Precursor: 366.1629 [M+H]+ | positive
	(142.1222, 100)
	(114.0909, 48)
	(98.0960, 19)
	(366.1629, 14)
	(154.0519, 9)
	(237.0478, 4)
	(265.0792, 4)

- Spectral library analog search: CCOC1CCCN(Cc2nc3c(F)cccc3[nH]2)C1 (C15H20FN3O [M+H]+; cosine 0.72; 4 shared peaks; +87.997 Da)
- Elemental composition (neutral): C21H23N3OS
- So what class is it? Organoheterocyclic compounds > Benzothiazines > Phenothiazines
- Suggested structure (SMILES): N#Cc1ccc2c(c1)N(CCCN1CCC(O)CC1)c1ccccc1S2
- So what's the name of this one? periciazine
- Instrument: Orbitrap ID-X
- Which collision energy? NCE 30
